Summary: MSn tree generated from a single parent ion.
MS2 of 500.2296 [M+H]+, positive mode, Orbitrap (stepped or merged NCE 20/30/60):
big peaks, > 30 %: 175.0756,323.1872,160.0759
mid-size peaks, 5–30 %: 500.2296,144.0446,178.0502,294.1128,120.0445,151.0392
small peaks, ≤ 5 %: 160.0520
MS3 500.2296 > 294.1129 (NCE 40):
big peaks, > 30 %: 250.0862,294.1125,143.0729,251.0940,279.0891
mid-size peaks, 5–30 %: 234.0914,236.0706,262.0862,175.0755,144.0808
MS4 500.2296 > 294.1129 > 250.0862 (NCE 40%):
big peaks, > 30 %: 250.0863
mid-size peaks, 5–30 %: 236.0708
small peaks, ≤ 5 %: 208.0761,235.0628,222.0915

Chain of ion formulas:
C28H30N5O4+ -(C10H14N4O)-> C18H16NO3+ -(C2H4O)-> C16H12NO2+
{"formula": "C28H29N5O4", "smiles": "C12CC(C)(Oc3c(OC)cccc31)N(c1cccc(C(=O)N3CCN(c4ccccn4)CC3)c1)C(=O)N2"}
